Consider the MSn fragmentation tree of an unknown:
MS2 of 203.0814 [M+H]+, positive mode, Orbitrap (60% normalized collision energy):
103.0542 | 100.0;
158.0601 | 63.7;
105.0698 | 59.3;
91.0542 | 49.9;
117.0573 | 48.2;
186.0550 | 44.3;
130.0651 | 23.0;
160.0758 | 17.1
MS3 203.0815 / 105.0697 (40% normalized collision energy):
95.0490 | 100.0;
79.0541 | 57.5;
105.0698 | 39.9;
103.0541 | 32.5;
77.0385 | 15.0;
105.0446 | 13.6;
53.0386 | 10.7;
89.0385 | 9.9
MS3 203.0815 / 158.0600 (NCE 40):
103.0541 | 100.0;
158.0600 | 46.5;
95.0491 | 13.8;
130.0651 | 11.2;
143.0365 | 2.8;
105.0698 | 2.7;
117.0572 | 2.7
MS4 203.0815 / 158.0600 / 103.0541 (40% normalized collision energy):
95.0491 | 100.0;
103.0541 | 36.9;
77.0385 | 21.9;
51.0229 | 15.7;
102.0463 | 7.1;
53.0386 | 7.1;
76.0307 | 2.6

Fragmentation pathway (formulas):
C11H11N2O2+, minus CH3NO gives C10H8NO+, minus C2HNO gives C8H7+
Q: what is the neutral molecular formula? C11H10N2O2
How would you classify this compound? Organic oxygen compounds > Organooxygen compounds > Ethers
Name: Tolimidone
Best-matching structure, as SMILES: c1(=O)ncc(Oc2cccc(C)c2)c[nH]1
